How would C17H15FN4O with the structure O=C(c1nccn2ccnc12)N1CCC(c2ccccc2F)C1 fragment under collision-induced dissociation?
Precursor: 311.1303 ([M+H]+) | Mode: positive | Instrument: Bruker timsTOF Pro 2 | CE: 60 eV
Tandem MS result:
Intense (over 30%): 118.0409, 120.0565 | Moderate (5 to 30%): 64.0186 [C4H2N+], 91.0298, 93.0455, 109.0456 [C7H6F+] | Faint (up to 5%): 66.0343 [C4H4N+], 79.0292, 127.0549, 135.0605 [C9H8F+], 146.0356 [C7H4N3O+], 146.0535 [C10H7F+], 147.0602 [C10H8F+], 164.0870 [C10H11FN+]
Ion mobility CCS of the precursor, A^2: 172.5
